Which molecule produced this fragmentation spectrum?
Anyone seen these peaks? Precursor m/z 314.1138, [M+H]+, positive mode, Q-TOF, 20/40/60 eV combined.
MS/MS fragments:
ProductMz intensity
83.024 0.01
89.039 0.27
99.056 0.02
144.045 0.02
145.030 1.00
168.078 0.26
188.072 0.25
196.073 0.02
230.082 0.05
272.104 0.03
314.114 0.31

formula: C16H15N3O4
smiles: C1COC(c2nnc(C)o2)CN1C(=O)c1cc2ccccc2o1
